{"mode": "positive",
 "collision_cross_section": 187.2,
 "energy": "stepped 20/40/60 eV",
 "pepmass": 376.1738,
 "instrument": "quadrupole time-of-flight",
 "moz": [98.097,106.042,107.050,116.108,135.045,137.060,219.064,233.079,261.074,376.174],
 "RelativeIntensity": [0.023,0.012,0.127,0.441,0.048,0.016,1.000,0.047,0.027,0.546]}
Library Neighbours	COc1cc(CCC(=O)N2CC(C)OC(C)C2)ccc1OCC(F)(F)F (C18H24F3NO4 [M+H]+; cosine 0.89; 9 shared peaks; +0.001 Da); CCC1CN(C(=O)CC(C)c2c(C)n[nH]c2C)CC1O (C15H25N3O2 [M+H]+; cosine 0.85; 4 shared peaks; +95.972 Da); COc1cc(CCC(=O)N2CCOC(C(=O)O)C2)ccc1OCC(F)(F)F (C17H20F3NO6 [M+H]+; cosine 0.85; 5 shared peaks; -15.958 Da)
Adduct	[M+H]+
Neutral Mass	375.1657
Formula	C18H24F3NO4
Fragments	233.079 C11H12F3O2+; 219.064 C10H10F3O2+; 116.108 C6H14NO+; 107.050 C7H7O+
Rdbe	6
Smiles	COc1cc(CCC(=O)N2CC(C)OCC2C)ccc1OCC(F)(F)F
